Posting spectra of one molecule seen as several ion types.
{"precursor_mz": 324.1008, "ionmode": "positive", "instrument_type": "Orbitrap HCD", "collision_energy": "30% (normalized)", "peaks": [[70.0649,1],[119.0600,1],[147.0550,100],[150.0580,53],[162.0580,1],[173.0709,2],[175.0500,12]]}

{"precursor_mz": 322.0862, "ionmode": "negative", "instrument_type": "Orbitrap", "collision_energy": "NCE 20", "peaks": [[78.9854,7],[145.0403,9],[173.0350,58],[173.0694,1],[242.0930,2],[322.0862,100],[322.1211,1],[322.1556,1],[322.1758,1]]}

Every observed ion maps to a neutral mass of 323.0935 from 324.1008 as [M+H]+; 323.0935 from 322.0862 as [M-H]-.
- Which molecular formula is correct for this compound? C14H17N3O4S
- Interpreted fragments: from the [M+H]+ precursor, 175.0500 C9H7N2O2+; 150.0580 C5H12NO2S+; 147.0550 C8H7N2O+
- SMILES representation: CS(=O)(=O)C1CCN(C(=O)Cn2c(=O)[nH]c3ccccc32)C1
